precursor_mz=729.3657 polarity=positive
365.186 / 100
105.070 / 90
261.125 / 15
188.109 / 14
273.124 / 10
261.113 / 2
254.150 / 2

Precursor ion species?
[2M+H]+
Formula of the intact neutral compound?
C22H24N2O3
Top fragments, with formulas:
365.186 C22H25N2O3+, 261.125 C14H17N2O3+, 105.070 C8H9+
Does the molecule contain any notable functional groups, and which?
amide, lactam, phenol, benzene ring
Structure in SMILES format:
C1Cc2cc(O)ccc2CN1C(=O)C1CCC(=O)N1Cc1ccc(C)cc1
Instrument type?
Bruker timsTOF Pro 2
CE:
40 eV
CCS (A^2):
285.5
